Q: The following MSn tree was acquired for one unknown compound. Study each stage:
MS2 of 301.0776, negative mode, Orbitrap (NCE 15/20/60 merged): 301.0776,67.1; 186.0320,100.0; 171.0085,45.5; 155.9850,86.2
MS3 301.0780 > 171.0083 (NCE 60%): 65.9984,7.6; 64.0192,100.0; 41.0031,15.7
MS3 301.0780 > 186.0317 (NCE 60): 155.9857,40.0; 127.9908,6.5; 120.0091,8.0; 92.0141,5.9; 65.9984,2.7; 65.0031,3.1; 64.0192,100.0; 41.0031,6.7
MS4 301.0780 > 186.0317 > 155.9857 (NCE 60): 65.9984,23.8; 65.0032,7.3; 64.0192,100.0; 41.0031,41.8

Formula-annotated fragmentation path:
C13H18ClN2O2S- -(C6H12NS)-> C7H6ClNO2-
C13H18ClN2O2S- -(C5H9NS)-> C8H9ClNO2- -(C2H6)-> C6H3ClNO2-
Precursor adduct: [M-H]-
MolecularFormula: C13H19ClN2O2S
Tentative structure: COc1cc(NC(=S)NCC(C)C)c(OC)cc1Cl
